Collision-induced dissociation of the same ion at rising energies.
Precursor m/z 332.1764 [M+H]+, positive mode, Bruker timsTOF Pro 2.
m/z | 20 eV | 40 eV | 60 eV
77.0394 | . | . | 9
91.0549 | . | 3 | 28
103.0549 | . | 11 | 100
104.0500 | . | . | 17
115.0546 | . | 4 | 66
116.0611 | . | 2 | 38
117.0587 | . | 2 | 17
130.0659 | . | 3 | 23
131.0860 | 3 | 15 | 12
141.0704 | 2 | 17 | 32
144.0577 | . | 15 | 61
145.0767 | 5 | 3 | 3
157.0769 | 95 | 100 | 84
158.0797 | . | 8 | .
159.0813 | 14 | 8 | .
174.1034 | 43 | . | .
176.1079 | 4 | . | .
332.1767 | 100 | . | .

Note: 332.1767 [C21H22N3O+] is the top peak at low CE, replaced by 103.0549 [C8H7+] once the energy is high.
Fragments: 174.1034 C10H12N3+, 159.0813 C11H11O+, 157.0769 C10H9N2+, 144.0577 C8H6N3+, 141.0704 C11H9+, 131.0860 C10H11+, 130.0659 C9H8N+, 116.0611 C9H8+
Formula: C21H21N3O
Smiles: Cc1ccccc1C1CC1C(=O)NCc1ncc(-c2ccccc2)[nH]1
